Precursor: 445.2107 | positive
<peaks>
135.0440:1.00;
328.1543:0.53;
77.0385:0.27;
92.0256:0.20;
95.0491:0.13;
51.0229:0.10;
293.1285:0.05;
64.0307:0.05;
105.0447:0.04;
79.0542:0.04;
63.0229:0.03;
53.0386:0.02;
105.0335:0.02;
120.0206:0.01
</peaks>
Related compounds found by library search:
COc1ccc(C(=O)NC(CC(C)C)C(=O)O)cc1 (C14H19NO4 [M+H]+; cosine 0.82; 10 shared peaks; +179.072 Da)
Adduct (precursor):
[M+H]+
Assigned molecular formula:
C27H28N2O4
What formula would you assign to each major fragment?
328.1543 C19H22NO4+; 135.0440 C8H7O2+; 95.0491 C6H7O+; 92.0256 C6H4O+; 77.0385 C6H5+
Characteristic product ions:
135.0440 = methylenedioxybenzyl or methoxybenzoyl, 77.0385 = phenyl
Can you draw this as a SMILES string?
CCOc1ccc(C(CNC(=O)c2ccccc2OC)c2c[nH]c3ccccc23)cc1OC
Instrument:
Orbitrap ID-X, MSn scans merged into one pseudo-MS2
Collision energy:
merged NCE 15/20/40/60
